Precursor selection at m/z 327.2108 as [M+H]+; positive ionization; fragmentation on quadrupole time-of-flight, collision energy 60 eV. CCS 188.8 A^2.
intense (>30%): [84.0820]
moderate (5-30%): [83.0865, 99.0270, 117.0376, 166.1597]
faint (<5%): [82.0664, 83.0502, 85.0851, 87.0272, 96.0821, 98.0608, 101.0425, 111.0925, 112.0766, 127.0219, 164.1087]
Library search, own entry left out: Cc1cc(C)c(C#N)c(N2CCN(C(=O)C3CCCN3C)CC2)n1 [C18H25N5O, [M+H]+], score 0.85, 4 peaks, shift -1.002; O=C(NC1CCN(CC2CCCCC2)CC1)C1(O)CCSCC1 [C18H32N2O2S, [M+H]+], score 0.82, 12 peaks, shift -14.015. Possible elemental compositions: C17H30N2O2S (+2.2 ppm), C19H31ClO2 (+6.9 ppm), C14H32Cl2N4 (+9.6 ppm); 24 CHNOPSFCl formulas within 10 ppm. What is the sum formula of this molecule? C17H30N2O2S. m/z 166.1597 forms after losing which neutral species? C6H11NO2S. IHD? 4. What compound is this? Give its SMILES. O=C(NC1CCCN(C2CCCCC2)C1)C1(O)CCSCC1.
